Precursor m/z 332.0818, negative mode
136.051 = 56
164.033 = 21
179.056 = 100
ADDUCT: [M-H]-
NEUTRAL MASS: 333.0896
FORMULA: C14H15N5O3S
FRAGMENTS: 179.056 C7H7N4O2-, 164.033 C6H4N4O2-
SMILES: Cn1c(=O)c2c(ncn2CC(=O)NCc2ccsc2)n(C)c1=O
INSTRUMENT: Orbitrap ID-X
COLLISION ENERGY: NCE 60%
